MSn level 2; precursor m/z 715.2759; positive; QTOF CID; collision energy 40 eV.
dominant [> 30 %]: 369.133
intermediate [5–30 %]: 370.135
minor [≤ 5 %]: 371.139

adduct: [2M+Na]+
neutral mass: 346.1430
formula: C20H18N4O2
fragments: 369.133 C20H18N4NaO2+
